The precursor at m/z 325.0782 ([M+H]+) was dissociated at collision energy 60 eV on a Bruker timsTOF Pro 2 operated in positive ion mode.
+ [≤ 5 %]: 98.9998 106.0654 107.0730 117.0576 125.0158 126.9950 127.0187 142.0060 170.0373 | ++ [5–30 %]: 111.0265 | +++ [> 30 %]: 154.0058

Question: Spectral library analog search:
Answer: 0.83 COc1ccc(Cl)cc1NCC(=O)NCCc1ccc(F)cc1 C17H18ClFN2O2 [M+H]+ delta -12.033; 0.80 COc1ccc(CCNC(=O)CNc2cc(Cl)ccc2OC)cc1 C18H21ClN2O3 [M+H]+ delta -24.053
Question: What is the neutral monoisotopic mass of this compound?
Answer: 324.0699
Question: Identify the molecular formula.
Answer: C15H17ClN2O2S
Question: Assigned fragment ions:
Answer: 170.0373 C8H9ClNO+; 154.0058 C7H5ClNO+; 126.9950 C6H4ClO+; 111.0265 C6H7S+; 107.0730 C7H9N+
Question: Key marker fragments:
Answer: 125.0158 = chlorobenzyl
Question: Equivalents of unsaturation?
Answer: 8
Question: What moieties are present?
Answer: amide; methoxy; aniline nitrogen; benzene ring; thiophene; aryl chloride
Question: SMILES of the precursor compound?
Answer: c1ccsc1CCNC(=O)CNc1cc(Cl)ccc1OC
